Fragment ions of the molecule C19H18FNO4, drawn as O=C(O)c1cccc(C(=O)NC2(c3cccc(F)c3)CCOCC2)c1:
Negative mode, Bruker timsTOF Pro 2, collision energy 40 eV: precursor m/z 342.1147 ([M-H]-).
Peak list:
S (30-100%):
120.046
M (5-30%):
83.051,119.050,120.040,147.056,172.079,177.057
